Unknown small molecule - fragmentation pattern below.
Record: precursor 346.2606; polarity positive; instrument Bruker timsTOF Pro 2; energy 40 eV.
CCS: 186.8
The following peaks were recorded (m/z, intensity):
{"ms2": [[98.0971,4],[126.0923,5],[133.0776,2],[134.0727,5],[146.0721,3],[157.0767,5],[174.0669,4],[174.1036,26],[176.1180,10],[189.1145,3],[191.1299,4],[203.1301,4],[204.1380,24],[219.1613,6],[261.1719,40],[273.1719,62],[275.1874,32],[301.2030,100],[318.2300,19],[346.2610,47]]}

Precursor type [M+H]+; M(neutral) = 346.2606 - 1.0073 = 345.2533 Da.
Got 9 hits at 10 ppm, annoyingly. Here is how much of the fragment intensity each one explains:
C19H31N5O +1.3 ppm, 94%
C16H32FN5O2 -2.0 ppm, 3%
C19H39NS2 +2.7 ppm, 72%
C19H31N5O accounts for m/z 174.1036 as C10H12N3+, something the runner-up C19H39NS2 cannot do.
The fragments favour C19H31N5O (+1.3 ppm; RDBE 7).
My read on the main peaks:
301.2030 C17H25N4O+, loss of dimethylamine or ethylamine (C2H7N)
275.1874 C15H23N4O+, loss of C4H9N
273.1719 C15H21N4O+, loss of C4H11N
261.1719 C14H21N4O+, loss of C5H11N
174.1036 C10H12N3+, loss of C9H20N2O
Thus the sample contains (3R)-1-[5,6-dimethyl-2-(4-methylpiperidine-1-carbonyl)pyrimidin-4-yl]-N,N-dimethylpyrrolidin-3-amine (C19H31N5O), drawn as CN(C)C1CCN(c2nc(C(=O)N3CCC(C)CC3)nc(C)c2C)C1.
